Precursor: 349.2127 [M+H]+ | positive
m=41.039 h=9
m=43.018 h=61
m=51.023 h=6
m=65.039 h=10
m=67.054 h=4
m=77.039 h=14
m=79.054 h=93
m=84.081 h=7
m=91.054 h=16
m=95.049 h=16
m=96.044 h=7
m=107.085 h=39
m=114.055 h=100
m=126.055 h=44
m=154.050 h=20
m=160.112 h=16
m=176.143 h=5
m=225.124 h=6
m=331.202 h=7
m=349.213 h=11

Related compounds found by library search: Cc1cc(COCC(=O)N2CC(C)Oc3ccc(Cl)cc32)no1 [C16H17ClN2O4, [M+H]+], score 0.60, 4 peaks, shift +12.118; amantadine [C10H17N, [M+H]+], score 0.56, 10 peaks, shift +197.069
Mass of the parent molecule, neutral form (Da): 348.2049
Candidate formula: C19H28N2O4
Which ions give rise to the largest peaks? 126.055 C6H8NO2+; 114.055 C5H8NO2+; 107.085 C8H11+; 79.054 C6H7+; 43.018 C2H3O+
Structure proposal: Cc1cc(COCC(=O)N2CC(C)(C)OC3(CC4CCC3C4)C2)no1
MS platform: Orbitrap ID-X, MSn scans merged into one pseudo-MS2
Collision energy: merged NCE 20/30/40/60
